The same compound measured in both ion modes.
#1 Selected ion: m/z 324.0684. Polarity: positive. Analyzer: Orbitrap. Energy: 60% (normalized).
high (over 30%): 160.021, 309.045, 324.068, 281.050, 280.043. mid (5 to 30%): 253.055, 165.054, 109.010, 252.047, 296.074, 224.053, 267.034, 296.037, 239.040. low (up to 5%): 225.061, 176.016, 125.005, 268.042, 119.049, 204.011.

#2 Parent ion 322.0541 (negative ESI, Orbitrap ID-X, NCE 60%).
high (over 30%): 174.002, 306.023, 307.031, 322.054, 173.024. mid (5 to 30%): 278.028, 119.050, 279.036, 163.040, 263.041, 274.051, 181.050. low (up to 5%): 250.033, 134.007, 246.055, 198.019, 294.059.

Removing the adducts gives 323.0611 from 324.0684 as [M+H]+, 323.0614 from 322.0541 as [M-H]-.
formula	C18H13NO3S
fragments	from the [M+H]+ precursor, 309.045 C17H11NO3S+; 296.074 C17H14NO2S+; 281.050 C16H11NO2S+; 280.043 C16H10NO2S+; 252.047 C15H10NOS+
smiles	CCc1cc2c(=O)c(-c3nc4ccccc4s3)coc2cc1O
